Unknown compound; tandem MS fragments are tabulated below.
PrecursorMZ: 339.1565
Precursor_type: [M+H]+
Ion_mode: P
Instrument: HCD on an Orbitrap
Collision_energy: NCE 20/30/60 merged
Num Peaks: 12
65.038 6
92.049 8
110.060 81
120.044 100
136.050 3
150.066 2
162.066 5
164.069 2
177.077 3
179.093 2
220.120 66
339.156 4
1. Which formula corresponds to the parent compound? C17H18N6O2
2. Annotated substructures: amide, aniline nitrogen, pyridine, piperazine, pyrimidine
3. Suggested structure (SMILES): Cc1noc2ncnc(N3CCN(C(=O)Cc4ccccn4)CC3)c12
